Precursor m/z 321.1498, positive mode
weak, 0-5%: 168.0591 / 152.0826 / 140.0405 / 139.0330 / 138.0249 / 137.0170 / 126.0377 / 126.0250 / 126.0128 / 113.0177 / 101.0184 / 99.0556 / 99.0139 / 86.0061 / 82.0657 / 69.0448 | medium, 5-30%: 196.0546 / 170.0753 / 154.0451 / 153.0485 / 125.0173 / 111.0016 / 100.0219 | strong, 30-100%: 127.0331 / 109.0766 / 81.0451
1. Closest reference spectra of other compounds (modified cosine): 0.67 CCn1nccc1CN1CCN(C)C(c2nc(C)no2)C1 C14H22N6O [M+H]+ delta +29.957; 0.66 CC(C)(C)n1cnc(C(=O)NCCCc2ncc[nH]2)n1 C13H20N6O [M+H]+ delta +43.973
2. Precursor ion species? [M+H]+
3. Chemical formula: C14H20N6OS
4. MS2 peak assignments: 170.0753 C7H12N3S+; 153.0485 C7H9N2S+; 127.0331 C5H7N2S+; 109.0766 C6H9N2+; 81.0451 C4H5N2+
5. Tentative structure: O=C(NCCCn1cccn1)N1CCN(c2nccs2)CC1
6. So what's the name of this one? N-[3-(1H-pyrazol-1-yl)propyl]-4-(1,3-thiazol-2-yl)piperazine-1-carboxamide
7. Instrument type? Bruker timsTOF Pro 2
8. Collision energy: 60 eV
9. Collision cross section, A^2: 175.9
